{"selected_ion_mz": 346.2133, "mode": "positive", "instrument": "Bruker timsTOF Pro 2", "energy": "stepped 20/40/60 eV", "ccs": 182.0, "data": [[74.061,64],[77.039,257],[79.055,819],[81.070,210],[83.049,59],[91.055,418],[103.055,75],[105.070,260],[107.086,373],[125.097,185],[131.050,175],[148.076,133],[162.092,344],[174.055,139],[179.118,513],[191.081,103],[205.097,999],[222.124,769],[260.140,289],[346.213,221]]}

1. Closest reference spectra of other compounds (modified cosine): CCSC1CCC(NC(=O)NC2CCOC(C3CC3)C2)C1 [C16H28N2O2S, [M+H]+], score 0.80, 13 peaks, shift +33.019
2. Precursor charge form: [M+H]+
3. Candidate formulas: C19H27N3O3 (+2.3 ppm), C15H31F3NO2P (+4.6 ppm), C13H28N7O2P (+5.3 ppm), C14H27F4N3O2 (+6.0 ppm); 26 CHNOPSFCl formulas within 10 ppm
4. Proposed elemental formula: C19H27N3O3
5. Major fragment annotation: 222.124 C11H16N3O2+; 205.097 C11H13N2O2+; 79.055 C6H7+
6. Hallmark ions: 91.055 = benzyl/tropylium; 77.039 = phenyl
7. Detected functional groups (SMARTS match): amide, urea, benzene ring
8. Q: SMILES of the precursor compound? CNC(=O)c1cccc(CCNC(=O)NC2CCOC(C3CC3)C2)c1
